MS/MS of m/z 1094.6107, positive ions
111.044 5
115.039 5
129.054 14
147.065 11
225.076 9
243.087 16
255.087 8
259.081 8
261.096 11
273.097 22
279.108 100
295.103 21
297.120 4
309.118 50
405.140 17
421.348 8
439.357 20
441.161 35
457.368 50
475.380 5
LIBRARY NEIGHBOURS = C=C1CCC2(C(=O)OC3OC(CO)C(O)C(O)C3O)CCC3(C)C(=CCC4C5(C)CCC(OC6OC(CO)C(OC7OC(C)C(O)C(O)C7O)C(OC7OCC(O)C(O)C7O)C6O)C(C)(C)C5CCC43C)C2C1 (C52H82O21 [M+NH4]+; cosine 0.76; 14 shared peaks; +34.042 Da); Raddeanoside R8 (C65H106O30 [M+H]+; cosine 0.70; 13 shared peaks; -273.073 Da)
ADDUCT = [M+NH4]+
FORMULA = C53H88O22
PRECURSOR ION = C53H92NO22+
FRAGMENTS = 457.368 C30H49O3+; 439.357 C30H47O2+; 309.118 C12H21O9+; 295.103 C11H19O9+; 279.108 C11H19O8+; 273.097 C12H17O7+; 243.087 C11H15O6+; 129.054 C6H9O3+
NP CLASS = Terpenoids > Triterpenoids
GROUPS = alcohol, glycoside
SMILES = CC1OC(OC2C(OC3COC(OC4CCC5(C)C(CCC6(C)C5CCC57OCC8(CCC(C)(CO)CC85)C(O)CC67C)C4(C)C)C(OC4OC(CO)C(O)C(O)C4O)C3O)OC(CO)C(O)C2O)C(O)C(O)C1O
NAME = ardisicrenoside A
REPORTED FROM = Ardisia japonica, Ardisia crenata, Ardisia mamillata
INSTRUMENT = Orbitrap ID-X
COLLISION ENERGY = NCE 15%
